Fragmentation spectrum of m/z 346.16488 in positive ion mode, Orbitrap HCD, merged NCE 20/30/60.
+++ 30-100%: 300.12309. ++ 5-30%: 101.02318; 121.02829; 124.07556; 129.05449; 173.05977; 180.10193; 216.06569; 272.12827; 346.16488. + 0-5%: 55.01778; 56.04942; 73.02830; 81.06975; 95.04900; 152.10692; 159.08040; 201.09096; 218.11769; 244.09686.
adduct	[M+H]+
neutral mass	345.1576
precursor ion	C19H24NO5+
fragments	300.12309 C17H18NO4+; 272.12827 C16H18NO3+; 216.06569 C12H10NO3+; 180.10193 C10H14NO2+; 173.05977 C11H9O2+; 124.07556 C7H10NO+; 121.02829 C7H5O2+; 101.02318 C4H5O3+
neutral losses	C2H6O (ethanol) to 300.12309, C3H6O2 (C3H6O2 (methyl acetate or propionic acid)) to 272.12827
formula	C19H23NO5
rdbe	9
groups	ester; amide; ketone; benzene ring; piperidine
smiles	CCOC(=O)CCC(=O)N1CCC2(CC1)CC(=O)c1ccccc1O2
